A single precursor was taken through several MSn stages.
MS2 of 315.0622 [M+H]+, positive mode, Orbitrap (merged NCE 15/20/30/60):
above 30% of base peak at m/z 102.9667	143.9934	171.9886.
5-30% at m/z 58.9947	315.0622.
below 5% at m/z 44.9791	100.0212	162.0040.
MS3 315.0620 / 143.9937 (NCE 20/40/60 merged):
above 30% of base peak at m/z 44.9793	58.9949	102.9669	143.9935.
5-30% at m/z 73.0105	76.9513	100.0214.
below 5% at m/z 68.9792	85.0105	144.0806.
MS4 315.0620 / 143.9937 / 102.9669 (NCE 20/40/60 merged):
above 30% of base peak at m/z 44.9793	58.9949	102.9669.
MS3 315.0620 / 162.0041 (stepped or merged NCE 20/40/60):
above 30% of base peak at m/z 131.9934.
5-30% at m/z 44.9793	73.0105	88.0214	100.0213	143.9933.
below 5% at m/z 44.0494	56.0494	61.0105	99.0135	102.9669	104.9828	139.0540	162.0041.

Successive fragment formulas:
C16H15N2OS2+, minus C11H9NO gives C5H6NS2+, minus C2H3N gives C3H3S2+
1. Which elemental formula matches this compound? C16H14N2OS2
2. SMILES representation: Cc1csc(SCC(=O)Nc2ccc3ccccc3c2)n1
3. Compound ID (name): 2-[(4-methyl-1,3-thiazol-2-yl)sulfanyl]-N-(2-naphthyl)acetamide
